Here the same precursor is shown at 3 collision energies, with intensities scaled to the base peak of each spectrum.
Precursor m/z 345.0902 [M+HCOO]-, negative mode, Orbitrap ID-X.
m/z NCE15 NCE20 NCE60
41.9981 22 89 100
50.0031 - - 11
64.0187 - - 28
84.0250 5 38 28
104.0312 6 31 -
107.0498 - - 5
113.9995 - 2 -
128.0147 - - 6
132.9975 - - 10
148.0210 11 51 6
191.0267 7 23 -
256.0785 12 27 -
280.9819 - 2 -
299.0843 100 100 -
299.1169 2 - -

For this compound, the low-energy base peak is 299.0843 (C13H13F2N2O4-) and the high-energy base peak is 41.9981 (CNO-).
Question: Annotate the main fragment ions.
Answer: 299.0843 C13H13F2N2O4-, 256.0785 C12H12F2NO3-, 104.0312 C4H4F2N-, 84.0250 C4H3FN-, 50.0031 C3N-, 41.9981 CNO-
Question: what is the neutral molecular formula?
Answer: C13H14F2N2O4
Question: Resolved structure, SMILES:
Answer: c1cccc(COC(=O)N2CC(O)(C(F)(F)C(N)=O)C2)c1
